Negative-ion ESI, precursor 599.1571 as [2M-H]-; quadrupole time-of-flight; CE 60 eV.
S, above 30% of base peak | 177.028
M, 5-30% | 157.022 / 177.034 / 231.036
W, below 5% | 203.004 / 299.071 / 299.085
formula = C12H11F3N4O2
fragments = 177.028 C6H4F3N2O-, 157.022 C6H3F2N2O-
groups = amide; pyridine; imidazole; trifluoromethyl
smiles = CC(C(=O)Nc1cc(C(F)(F)F)c[nH]c1=O)n1ccnc1
